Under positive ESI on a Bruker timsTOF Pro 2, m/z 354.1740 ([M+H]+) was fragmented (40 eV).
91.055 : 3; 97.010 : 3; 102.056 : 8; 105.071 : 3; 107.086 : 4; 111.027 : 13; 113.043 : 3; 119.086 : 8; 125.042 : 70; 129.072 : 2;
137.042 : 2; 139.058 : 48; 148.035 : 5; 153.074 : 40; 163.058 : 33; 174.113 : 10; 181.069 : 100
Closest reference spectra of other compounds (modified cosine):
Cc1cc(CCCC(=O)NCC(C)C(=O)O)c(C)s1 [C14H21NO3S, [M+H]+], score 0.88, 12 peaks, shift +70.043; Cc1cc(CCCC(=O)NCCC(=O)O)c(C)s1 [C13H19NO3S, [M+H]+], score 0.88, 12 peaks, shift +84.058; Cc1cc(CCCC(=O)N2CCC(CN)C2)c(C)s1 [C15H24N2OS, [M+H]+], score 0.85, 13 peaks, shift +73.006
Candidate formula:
C18H27NO4S
Structure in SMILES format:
Cc1cc(CCCC(=O)N(CCC(=O)O)C2CCOCC2)c(C)s1
